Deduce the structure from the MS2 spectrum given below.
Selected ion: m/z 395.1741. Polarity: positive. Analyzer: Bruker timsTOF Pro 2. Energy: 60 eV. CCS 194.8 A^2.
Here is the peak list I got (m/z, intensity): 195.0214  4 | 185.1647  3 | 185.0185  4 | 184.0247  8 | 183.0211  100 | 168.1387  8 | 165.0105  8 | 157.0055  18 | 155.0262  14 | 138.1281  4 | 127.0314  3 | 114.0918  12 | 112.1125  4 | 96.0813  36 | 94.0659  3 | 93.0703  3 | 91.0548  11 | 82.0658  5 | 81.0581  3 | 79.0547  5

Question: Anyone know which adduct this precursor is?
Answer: [M+H]+
Question: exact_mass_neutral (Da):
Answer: 394.1659
Question: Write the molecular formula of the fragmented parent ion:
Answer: C20H28ClN2O4+
Question: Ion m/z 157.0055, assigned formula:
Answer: C7H6ClO2+
Question: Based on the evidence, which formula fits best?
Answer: C20H27ClN2O4
Question: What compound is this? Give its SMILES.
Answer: NC1CCOC(C2CCN(C(=O)Cc3cc(Cl)c4c(c3)OCCO4)CC2)C1
